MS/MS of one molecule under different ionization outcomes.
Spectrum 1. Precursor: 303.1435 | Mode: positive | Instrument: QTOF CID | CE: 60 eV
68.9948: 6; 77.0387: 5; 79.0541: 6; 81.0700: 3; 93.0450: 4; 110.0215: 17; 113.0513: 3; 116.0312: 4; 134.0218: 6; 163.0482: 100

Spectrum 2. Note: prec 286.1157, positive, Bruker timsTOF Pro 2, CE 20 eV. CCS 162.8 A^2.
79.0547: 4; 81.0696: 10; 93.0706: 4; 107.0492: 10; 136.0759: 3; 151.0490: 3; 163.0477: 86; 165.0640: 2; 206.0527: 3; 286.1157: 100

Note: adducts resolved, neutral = 302.1362 from 303.1435 as [M+H]+, 302.1350 from 286.1157 as [M+H-NH3]+.
1. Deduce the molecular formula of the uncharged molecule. C13H17F3N4O
2. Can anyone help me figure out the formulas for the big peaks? from the [M+H]+ precursor, 163.0482 C6H6F3N2+; 134.0218 C5H3F3N+; 79.0541 C6H7+; 77.0387 C6H5+; 68.9948 CF3+
3. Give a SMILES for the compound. Cn1nc(C(F)(F)F)cc1CNC(=O)C1CC(N)C2CC12
